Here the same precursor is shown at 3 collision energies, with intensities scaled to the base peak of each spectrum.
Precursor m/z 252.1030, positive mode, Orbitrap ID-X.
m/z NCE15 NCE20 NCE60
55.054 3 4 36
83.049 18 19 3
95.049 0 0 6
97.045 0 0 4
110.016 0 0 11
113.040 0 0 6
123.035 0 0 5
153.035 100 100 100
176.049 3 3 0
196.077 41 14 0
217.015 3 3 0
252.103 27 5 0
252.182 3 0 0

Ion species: [M+H-H2O]+
Major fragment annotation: 196.077 C10H11FNO2+, 153.035 C8H6FO2+, 110.016 C6H3FO+, 83.049 C5H7O+, 55.054 C4H7+
What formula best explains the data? C13H16FNO4
Annotation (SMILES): COc1ccc(C(=O)NC(C)C(C)C(=O)O)c(F)c1
